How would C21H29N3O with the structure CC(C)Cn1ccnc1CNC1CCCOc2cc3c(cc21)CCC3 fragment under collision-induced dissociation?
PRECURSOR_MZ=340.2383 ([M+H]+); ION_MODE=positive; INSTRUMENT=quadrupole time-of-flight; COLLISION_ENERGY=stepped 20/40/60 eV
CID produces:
strong (>30%): 137.1078 [C8H13N2+] 154.1343 [C8H16N3+] 187.1125 [C13H15O+]
medium (5-30%): 117.0701 [C9H9+] 131.0860 [C10H11+] 159.0810 [C11H11O+] 159.1174 [C12H15+]
weak (<5%): 91.0545 [C7H7+] 128.0522 145.0651 [C10H9O+] 147.0808 [C10H11O+] 156.0447 158.0702 172.0885 340.2387 [C21H30N3O+]
